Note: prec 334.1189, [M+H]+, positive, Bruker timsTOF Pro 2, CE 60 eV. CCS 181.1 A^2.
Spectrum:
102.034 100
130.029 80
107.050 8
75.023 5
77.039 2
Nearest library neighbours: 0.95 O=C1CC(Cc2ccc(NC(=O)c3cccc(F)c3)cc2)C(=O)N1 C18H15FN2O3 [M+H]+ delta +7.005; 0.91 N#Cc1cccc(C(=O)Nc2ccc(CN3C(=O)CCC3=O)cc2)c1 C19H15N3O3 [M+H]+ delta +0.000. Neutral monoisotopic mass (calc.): 333.1113. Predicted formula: C19H15N3O3. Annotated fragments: 130.029 C8H4NO+; 107.050 C7H7O+; 102.034 C7H4N+; 75.023 C6H3+. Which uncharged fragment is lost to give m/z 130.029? C11H12N2O2. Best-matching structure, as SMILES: N#Cc1ccc(C(=O)Nc2ccc(CC3CC(=O)NC3=O)cc2)cc1.
